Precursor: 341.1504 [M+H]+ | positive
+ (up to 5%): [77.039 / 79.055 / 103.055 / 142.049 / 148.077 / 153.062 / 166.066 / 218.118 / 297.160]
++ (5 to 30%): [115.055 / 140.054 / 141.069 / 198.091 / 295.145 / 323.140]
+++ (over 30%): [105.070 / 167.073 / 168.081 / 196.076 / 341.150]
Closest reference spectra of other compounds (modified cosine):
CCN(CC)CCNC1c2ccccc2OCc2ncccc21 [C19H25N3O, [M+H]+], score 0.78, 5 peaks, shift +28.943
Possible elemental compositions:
C12H26ClN4O3P (+0.1 ppm), C12H20N8O2S (+0.4 ppm), C16H27ClF2OS (-2.3 ppm), C19H20N2O4 (+2.4 ppm), C10H25N6O3PS (-4.5 ppm); 62 CHNOPSFCl formulas within 10 ppm
Suggest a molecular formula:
C19H20N2O4
Parent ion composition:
C19H21N2O4+
Resolved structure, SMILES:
C1OCCC1N(CCc1ccccc1)C(=O)c1ccc(C(=O)O)nc1
Exam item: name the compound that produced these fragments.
5-[(oxolan-3-yl)(2-phenylethyl)carbamoyl]pyridine-2-carboxylic acid
Instrument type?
Bruker timsTOF Pro 2
Collision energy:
stepped 20/40/60 eV
Collision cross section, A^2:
178.3
